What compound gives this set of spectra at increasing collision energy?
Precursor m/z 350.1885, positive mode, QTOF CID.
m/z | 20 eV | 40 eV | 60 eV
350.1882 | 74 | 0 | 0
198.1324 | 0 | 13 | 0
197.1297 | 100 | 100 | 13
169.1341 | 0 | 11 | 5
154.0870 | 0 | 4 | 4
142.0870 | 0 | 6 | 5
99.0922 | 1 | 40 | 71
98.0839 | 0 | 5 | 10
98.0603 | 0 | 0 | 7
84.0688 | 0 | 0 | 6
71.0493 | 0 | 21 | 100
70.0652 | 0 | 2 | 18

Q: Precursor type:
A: [M+H]+
Q: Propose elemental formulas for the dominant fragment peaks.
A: 169.1341 C9H17N2O+; 99.0922 C5H11N2+; 71.0493 C4H7O+; 70.0652 C4H8N+
Q: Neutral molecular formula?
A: C18H24FN3O3
Q: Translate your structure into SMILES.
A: O=C(CCN1CCN(C(=O)C2CCCO2)CC1)Nc1cccc(F)c1
